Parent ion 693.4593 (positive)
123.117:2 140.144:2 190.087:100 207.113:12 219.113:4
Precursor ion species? [2M+H]+
Q: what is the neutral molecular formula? C20H30N2O3
Assigned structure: CC(C)NC(=O)c1ccc(C(=O)NCC2CCOC2C(C)(C)C)cc1
Instrument: Bruker timsTOF Pro 2
CE: 60 eV
Collision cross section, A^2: 271.1
